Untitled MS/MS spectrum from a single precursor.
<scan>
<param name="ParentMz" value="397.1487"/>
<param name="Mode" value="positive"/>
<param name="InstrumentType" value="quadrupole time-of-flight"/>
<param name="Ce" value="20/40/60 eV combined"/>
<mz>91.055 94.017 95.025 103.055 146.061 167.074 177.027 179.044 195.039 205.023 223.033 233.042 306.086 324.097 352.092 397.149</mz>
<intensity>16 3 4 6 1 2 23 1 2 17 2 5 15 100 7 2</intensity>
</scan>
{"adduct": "[M+H]+", "neutral_mass": "396.1409", "fragments": "352.092 C16H13F3N3O3+, 324.097 C15H13F3N3O2+, 205.023 C7H4F3N2O2+, 177.027 C6H4F3N2O+", "neutral_losses": "C2H7N (dimethylamine or ethylamine) to 352.092", "formula": "C18H19F3N4O3", "rdbe": "10", "smiles": "CN(C)C(=O)C(Cc1ccccc1)NC(=O)c1ccc(OCC(F)(F)F)nn1"}
